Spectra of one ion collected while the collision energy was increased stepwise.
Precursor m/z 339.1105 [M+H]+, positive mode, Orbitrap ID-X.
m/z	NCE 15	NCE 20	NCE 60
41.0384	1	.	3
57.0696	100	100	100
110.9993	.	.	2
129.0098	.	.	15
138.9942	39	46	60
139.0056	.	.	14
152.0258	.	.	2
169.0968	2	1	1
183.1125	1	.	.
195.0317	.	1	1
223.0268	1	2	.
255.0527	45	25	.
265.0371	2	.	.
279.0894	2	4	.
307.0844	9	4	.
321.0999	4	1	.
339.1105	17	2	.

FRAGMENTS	255.0527 C11H12ClN2O3+; 138.9942 C7H4ClO+; 57.0696 C4H9+
FORMULA	C16H19ClN2O4
SMILES	c1(Cl)cccc(C(=O)N2N=C(C(=O)OC)CC2(O)C(C)(C)C)c1
